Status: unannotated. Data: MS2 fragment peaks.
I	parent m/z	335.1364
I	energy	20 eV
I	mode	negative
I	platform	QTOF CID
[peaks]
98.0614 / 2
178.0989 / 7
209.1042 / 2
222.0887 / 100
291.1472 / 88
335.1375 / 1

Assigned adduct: [M-H]-. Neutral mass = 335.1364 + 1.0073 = 336.1437 Da.
Got 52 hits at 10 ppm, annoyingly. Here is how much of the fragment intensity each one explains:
C15H20N4O5 +0.9 ppm, 100%
C13H25N2O6P -4.0 ppm, 100%
C14H25ClN2O5 -4.5 ppm, 100%
C13H17FN8O2 -6.5 ppm, 100%
Tie-break: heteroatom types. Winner C15H20N4O5 (+0.9 ppm, RDBE 8); runner-up C13H25N2O6P needs more element kinds.
Fragment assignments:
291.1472 C14H19N4O3-, loss of carbon dioxide (CO2)
222.0887 C10H12N3O3-, loss of C5H7NO2
178.0989 C9H12N3O-, loss of C6H7NO4
Substructure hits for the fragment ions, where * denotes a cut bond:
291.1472 *C1(C(=O)Nc2cnn(CC(=O)N3CCOCC3)c2)CCC1
222.0887 *Cn1cc(NC(=O)C2(C(=O)O)CCC2)cn1
178.0989 *Cn1cc(NC(=O)C2(*)CCC2)cn1
Name: 1-({1-[2-(morpholin-4-yl)-2-oxoethyl]-1H-pyrazol-4-yl}carbamoyl)cyclobutane-1-carboxylic acid; Formula: C15H20N4O5; SMILES: O=C(Cn1cc(NC(=O)C2(C(=O)O)CCC2)cn1)N1CCOCC1
